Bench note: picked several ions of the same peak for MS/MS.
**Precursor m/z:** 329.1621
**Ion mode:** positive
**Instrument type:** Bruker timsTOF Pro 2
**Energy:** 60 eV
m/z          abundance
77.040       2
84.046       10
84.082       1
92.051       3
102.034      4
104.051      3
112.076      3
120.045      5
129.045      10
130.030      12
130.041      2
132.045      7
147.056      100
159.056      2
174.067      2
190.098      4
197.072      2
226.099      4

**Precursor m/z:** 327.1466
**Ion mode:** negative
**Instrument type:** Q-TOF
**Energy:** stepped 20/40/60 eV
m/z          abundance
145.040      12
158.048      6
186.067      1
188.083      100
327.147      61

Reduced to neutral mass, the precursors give 328.1548 from 329.1621 as [M+H]+, 328.1539 from 327.1466 as [M-H]-.
1. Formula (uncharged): C17H20N4O3
2. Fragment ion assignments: from the [M-H]- precursor, 188.083 C10H10N3O-; 158.048 C9H6N2O-; 145.040 C8H5N2O-
3. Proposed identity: 1-ethyl-N-methyl-5-oxo-N-[(4-oxo-3,4-dihydroquinazolin-2-yl)methyl]pyrrolidine-3-carboxamide
4. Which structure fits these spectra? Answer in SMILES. CCN1CC(C(=O)N(C)Cc2nc3ccccc3c(=O)[nH]2)CC1=O
